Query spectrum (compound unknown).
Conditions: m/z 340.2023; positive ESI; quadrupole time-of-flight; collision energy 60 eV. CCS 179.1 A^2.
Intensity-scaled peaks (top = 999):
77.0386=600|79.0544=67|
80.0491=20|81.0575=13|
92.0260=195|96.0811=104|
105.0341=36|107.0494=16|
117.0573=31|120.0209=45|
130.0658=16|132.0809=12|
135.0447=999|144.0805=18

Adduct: [M+H]+. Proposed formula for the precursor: C20H26N3O2+. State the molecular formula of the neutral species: C20H25N3O2. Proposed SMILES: COc1ccccc1C(=O)N(C)CC1CCN(C)C1c1cccnc1.
